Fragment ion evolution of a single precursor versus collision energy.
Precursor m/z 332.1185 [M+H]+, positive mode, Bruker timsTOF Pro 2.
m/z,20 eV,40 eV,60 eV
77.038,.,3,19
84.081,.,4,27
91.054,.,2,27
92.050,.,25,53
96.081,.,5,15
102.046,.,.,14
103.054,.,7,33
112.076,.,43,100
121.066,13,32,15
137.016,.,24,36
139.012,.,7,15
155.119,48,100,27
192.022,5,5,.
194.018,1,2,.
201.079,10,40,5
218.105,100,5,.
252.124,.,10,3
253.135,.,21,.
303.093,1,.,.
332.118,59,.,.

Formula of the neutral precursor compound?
C15H17N5O2S
Can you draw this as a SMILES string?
Cc1cc(CNc2ccc3nnc(C)n3n2)ccc1S(C)(=O)=O
